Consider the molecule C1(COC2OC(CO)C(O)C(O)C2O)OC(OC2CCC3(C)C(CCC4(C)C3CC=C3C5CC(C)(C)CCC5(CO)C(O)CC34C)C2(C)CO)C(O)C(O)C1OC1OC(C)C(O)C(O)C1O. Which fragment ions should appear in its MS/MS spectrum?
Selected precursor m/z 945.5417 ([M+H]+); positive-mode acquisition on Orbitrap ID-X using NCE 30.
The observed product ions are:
peak_list = [(85.0278,0.670),(129.0541,0.563),(439.3552,1.000)]
